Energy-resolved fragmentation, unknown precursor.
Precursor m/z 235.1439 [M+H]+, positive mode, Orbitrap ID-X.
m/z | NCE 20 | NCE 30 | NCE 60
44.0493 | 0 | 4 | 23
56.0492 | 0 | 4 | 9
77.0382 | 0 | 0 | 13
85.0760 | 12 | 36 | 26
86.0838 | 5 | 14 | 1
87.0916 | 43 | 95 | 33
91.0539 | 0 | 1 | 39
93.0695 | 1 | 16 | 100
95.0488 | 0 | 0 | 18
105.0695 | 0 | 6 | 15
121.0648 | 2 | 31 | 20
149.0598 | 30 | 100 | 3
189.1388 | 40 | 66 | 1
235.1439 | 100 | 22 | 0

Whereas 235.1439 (C13H19N2O2+) is the most intense fragment under gentle conditions, 93.0695 (C7H9+) prevails under harsh ones.
Major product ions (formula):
189.1388 C12H17N2+, 149.0598 C9H9O2+, 121.0648 C8H9O+, 105.0695 C8H9+, 93.0695 C7H9+, 91.0539 C7H7+, 87.0916 C4H11N2+, 86.0838 C4H10N2+
Which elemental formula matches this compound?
C13H18N2O2
What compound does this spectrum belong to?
2-(Piperazin-1-yl)-2-(m-tolyl)acetic acid
Structure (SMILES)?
Cc1cccc(C(C(=O)O)N2CCNCC2)c1
